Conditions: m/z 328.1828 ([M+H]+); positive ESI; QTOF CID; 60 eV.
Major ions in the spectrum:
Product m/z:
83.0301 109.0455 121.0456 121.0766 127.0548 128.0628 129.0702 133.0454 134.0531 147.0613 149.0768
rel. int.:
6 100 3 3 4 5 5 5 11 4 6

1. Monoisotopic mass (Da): 327.1747
2. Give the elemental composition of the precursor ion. C19H23FN3O+
3. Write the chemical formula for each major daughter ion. 149.0768 C10H10F+, 147.0613 C10H8F+, 134.0531 C9H7F+, 133.0454 C9H6F+, 129.0702 C10H9+, 127.0548 C10H7+, 109.0455 C7H6F+
4. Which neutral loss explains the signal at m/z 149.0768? C9H13N3O
5. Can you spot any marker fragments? 109.0455 = fluorobenzyl
6. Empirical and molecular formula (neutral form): C19H22FN3O
7. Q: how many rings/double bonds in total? 10
8. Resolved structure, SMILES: CN(C(=O)C1CCCc2[nH]ncc21)C(c1ccc(F)cc1)C1CC1
